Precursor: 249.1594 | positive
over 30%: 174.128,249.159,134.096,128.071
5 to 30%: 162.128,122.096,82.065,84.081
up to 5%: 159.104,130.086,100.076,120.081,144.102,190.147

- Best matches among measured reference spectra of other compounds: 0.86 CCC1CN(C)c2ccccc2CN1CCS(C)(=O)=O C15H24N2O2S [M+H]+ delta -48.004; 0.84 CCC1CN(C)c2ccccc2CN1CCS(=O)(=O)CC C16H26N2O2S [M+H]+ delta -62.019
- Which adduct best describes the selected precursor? [M+H]+
- Formula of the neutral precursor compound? C14H20N2O2
- Which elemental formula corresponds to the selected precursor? C14H21N2O2+
- Top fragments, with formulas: 174.128 C12H16N+, 162.128 C11H16N+, 134.096 C9H12N+, 128.071 C6H10NO2+, 122.096 C8H12N+
- What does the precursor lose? C2H5NO2 (glycine) to 174.128
- What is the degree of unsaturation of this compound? 6
- Predicted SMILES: CCC1CN(C)c2ccccc2CN1CC(=O)O
- Instrument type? Orbitrap ID-X
- Which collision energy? 20% (normalized)
